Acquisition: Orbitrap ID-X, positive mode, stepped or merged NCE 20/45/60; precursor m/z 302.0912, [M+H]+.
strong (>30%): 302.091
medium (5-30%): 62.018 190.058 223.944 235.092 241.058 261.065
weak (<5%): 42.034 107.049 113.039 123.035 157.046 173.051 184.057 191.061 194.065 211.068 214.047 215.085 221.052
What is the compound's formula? C13H11F4N3O. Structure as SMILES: Cc1nc(Nc2ccc(OC(F)F)cc2)cc(C(F)F)n1.
